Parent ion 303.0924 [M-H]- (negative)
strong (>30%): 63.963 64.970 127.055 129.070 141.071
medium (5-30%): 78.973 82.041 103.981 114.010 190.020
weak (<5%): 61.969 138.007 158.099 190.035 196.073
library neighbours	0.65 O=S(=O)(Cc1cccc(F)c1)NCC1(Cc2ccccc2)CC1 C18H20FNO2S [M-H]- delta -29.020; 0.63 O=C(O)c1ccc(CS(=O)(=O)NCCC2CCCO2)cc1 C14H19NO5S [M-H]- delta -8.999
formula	C14H16N4O2S
fragments	141.071 C11H9-, 129.070 C10H9-, 127.055 C10H7-, 82.041 C3H4N3-, 78.973 HNO2S-, 64.970 HO2S-, 63.963 O2S-, 61.969 NOS-
smiles	Cn1nncc1S(=O)(=O)NC1C2CCc3ccccc3C21
instrument	Bruker timsTOF Pro 2
collision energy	60 eV
ccs	167.9
